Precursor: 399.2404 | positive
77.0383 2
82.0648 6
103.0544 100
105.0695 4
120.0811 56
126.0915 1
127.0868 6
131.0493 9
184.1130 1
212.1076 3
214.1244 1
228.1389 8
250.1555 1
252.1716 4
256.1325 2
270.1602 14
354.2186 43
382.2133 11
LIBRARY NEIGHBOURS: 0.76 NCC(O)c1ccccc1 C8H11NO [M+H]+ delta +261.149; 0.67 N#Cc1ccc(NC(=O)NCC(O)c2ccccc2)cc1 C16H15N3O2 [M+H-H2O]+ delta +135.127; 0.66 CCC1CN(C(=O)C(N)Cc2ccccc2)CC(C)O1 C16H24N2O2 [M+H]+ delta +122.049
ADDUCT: [M+H]+
NEUTRAL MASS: 398.2318
CANDIDATE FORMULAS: C20H35N2O4P (-0.8 ppm), C22H30N4O3 (+3.3 ppm), C18H35FO8 (+3.8 ppm); 58 CHNOPSFCl formulas within 10 ppm
FORMULA: C22H30N4O3
FRAGMENTS: 382.2133 C22H28N3O3+; 354.2186 C21H28N3O2+; 270.1602 C16H20N3O+; 120.0811 C8H10N+; 103.0544 C8H7+
SMILES: CC(N)(C(=O)N1CCC(Cc2nc(C3CCOCC3)no2)CC1)c1ccccc1
NAME: 2-amino-1-(4-{[3-(oxan-4-yl)-1,2,4-oxadiazol-5-yl]methyl}piperidin-1-yl)-2-phenylpropan-1-one
INSTRUMENT: Bruker timsTOF Pro 2
COLLISION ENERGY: 40 eV
CCS: 192.0
